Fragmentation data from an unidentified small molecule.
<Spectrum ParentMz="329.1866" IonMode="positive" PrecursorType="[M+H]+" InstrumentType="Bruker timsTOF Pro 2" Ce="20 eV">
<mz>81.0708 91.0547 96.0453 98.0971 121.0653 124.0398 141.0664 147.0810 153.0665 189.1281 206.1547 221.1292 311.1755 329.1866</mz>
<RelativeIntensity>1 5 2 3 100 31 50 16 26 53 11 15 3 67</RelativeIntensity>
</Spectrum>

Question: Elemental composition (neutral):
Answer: C19H24N2O3
Question: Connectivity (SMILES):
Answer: N1(C(=O)Cc2cc(C)on2)CC(C)CCC1c1ccccc1OC
